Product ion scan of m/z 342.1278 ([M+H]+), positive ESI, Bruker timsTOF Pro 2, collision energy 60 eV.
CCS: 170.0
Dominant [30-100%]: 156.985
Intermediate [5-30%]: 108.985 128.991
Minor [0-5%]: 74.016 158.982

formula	C17H21ClFNO3
name	1-(2-chloro-6-fluorobenzoyl)-4-[(oxolan-2-yl)methoxy]piperidine
smiles	O=C(c1c(F)cccc1Cl)N1CCC(OCC2CCCO2)CC1
